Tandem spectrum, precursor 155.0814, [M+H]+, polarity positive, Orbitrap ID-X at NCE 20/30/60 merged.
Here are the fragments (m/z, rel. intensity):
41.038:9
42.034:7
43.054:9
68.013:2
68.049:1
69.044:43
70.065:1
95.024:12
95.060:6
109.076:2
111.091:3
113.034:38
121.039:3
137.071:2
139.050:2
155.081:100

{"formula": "C7H10N2O2", "smiles": "CC(C)c1[nH]ncc1C(=O)O", "name": "3-Isopropylpyrazole-4-carboxylic acid"}
